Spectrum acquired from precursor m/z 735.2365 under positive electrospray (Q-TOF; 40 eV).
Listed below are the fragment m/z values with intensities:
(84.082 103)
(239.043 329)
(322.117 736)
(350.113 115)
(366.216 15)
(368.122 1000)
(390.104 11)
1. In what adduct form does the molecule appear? [2M+H]+
2. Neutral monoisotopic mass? 367.1144
3. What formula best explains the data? C17H16F3N3O3
4. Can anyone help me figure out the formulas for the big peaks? 368.122 C17H17F3N3O3+, 322.117 C16H15F3N3O+, 239.043 C11H6F3N2O+, 84.082 C5H10N+
5. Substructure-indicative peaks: 84.082 = tetrahydropyridinium (piperidine type)
6. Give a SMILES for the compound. N1(C(=O)c2cccc(-n3ccc(C(F)(F)F)n3)c2)CCCCC1C(=O)O
